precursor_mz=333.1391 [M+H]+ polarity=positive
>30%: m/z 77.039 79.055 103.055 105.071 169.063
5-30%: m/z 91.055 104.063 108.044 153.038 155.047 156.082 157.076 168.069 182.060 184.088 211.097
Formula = C16H20N4O2S
Smiles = CCc1ccc(S(=O)(=O)Nc2nn(C(C)(C)C)cc2C#N)cc1
Instrument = Bruker timsTOF Pro 2
Collision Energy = 60 eV
Ccs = 183.4
